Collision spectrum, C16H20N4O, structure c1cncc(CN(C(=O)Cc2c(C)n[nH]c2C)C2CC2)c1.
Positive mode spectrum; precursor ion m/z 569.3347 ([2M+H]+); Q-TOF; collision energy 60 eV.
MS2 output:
big peaks (over 30%): m/z 285.172 [C16H21N4O+]
mid-size peaks (5 to 30%): m/z 92.050 [C6H6N+]	109.077 [C6H9N2+]	137.072 [C7H9N2O+]	149.108 [C9H13N2+]
small peaks (up to 5%): m/z 68.048 [C4H6N+]	130.065 [C9H8N+]	148.099 [C9H12N2+]
